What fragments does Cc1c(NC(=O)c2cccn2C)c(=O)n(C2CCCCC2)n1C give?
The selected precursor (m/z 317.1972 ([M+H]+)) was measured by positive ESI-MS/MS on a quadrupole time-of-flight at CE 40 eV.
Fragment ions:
large: 108.045
medium: 82.066 / 154.062 / 217.109
small: 80.050 / 126.067
CCS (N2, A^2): 179.3
